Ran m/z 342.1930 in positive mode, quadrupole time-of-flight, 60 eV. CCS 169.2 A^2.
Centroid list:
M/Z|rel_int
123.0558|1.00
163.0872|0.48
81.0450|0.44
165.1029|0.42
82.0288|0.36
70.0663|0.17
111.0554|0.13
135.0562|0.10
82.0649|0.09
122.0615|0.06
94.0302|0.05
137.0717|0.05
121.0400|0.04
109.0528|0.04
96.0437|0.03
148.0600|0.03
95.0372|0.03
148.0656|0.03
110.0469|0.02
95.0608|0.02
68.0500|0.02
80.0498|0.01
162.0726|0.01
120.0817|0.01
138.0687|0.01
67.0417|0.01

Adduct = [M+H]+
Neutral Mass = 341.1852
Precursor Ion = C18H24N5O2+
Diagnostic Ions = 70.0663 = pyrrolinium (proline/pyrrolidine immonium)
Formula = C18H23N5O2
Rdbe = 10
Groups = amide, pyridine, pyrrolidine, pyrazole
Smiles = C1CN(C(=O)Cn2cccn2)CC1Oc1cccnc1N1CCCC1
Name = 2-(1H-pyrazol-1-yl)-1-(3-{[2-(pyrrolidin-1-yl)pyridin-3-yl]oxy}pyrrolidin-1-yl)ethan-1-one
